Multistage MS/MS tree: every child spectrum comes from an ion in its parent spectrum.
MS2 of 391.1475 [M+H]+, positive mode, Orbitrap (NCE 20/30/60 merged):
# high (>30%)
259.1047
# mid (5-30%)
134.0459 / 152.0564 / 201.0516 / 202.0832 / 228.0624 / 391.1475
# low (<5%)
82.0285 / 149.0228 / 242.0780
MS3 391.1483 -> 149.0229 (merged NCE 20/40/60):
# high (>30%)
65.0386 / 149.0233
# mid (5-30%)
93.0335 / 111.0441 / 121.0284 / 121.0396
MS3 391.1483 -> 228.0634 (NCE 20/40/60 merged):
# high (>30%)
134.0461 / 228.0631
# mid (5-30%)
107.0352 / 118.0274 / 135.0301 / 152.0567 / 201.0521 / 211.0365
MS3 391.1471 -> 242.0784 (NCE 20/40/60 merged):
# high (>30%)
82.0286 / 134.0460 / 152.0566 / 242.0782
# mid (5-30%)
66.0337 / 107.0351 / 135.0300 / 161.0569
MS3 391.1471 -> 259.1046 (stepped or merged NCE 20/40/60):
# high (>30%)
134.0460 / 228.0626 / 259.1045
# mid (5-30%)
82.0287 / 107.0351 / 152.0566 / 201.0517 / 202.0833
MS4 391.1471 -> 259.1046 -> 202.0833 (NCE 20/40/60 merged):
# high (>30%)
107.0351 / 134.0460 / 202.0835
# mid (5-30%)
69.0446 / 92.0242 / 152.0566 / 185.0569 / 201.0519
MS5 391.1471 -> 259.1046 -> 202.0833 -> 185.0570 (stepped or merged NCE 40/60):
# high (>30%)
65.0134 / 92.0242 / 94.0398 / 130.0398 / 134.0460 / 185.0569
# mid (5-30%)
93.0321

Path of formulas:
C15H19N8O5+ -(C6H13NO4)-> C9H6N7O+
C15H19N8O5+ -(C5H11NO4)-> C10H8N7O+
C15H19N8O5+ -(C5H8O4)-> C10H11N8O+ -(C2H3NO)-> C8H8N7+ -(H3N)-> C8H5N6+
Question: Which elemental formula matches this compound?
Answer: C15H18N8O5
Question: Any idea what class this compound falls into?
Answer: Nucleosides, nucleotides, and analogues > Purine nucleosides
Question: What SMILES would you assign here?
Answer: CNC(=O)c1cnn(-c2nc(N)c3ncn(C4OC(CO)C(O)C4O)c3n2)c1
Question: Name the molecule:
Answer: Regadenoson
